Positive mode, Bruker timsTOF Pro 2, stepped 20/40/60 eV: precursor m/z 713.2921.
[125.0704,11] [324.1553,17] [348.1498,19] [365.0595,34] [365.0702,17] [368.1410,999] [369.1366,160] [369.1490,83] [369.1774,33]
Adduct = [2M+Na]+
Formula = C18H23N3O2S
Smiles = CC(C)NC1CCCN(C(=O)c2cccc(Oc3nccs3)c2)C1
